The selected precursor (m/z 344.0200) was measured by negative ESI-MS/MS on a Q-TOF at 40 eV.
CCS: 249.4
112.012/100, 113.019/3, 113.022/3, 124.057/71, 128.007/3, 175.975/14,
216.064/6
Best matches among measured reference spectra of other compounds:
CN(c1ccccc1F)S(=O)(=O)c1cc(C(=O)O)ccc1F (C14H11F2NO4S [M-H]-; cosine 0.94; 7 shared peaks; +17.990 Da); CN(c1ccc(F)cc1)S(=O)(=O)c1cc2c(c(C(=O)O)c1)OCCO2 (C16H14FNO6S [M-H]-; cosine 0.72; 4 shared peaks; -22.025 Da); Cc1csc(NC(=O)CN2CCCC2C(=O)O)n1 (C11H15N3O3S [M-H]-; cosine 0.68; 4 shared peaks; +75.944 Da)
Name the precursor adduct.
[M-H]-
Neutral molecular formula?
C14H10F3NO4S
Annotate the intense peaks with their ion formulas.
175.975 C6H2F2O2S-; 124.057 C7H7FN-; 112.012 C6H2F2-
Write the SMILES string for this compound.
CN(c1ccc(F)cc1)S(=O)(=O)c1cc(C(=O)O)c(F)cc1F
